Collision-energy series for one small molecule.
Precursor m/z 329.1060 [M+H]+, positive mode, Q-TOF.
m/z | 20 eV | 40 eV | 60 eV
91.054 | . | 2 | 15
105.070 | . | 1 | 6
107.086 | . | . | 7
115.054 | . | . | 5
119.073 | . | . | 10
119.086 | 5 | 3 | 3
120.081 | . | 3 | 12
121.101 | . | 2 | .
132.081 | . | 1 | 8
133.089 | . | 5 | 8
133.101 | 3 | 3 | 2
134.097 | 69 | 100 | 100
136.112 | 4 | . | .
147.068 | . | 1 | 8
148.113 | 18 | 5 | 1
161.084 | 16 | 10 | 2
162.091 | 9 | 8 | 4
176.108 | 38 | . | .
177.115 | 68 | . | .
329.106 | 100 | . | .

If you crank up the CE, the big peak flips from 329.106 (C18H18ClN2O2+) to 134.097 (C9H12N+).
{"formula": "C18H17ClN2O2", "name": "2-(2-chloro-4-cyanophenoxy)-N-(2,4,6-trimethylphenyl)acetamide", "smiles": "Cc1cc(C)c(NC(=O)COc2ccc(C#N)cc2Cl)c(C)c1"}
